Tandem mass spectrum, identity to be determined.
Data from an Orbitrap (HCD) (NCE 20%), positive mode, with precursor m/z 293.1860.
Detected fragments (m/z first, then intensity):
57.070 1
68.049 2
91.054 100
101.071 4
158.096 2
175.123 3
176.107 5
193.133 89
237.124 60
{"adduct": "[M+H]+", "neutral_mass": "292.1787", "precursor_ion": "C16H25N2O3+", "fragments": "237.124 C12H17N2O3+; 193.133 C11H17N2O+; 176.107 C11H14NO+; 101.071 C4H9N2O+; 91.054 C7H7+", "formula": "C16H24N2O3", "rdbe": "6", "groups": "alcohol; secondary amine; carbamate; benzene ring; pyrrolidine", "smiles": "CC(C)(C)OC(=O)N1CC(O)C(NCc2ccccc2)C1"}
